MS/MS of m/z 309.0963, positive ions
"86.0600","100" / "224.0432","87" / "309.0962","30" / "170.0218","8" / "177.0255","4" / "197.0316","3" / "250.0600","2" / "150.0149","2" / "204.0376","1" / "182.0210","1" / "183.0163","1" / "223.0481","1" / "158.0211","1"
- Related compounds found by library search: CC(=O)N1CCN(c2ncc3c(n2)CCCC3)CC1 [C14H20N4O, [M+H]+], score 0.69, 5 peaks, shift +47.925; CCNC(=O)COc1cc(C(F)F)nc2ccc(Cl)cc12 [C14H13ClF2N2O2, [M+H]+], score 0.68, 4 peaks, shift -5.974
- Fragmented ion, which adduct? [M+H]+
- Candidate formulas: C16H15ClF2N2 (-0.5 ppm), C8H19ClF2N4O2S (+1.6 ppm), C14H11F3N4O (+1.7 ppm), C9H17F4N2O3P (-7.4 ppm), C10H18Cl2N6O (-9.4 ppm); 58 CHNOPSFCl formulas within 10 ppm
- Which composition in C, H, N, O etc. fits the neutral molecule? C14H11F3N4O
- Structure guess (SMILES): CC(=O)NCCNc1c(C#N)cnc2c(F)c(F)c(F)cc12
- Instrument: Bruker timsTOF Pro 2
- Which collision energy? 20/40/60 eV combined
- Collision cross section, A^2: 164.2
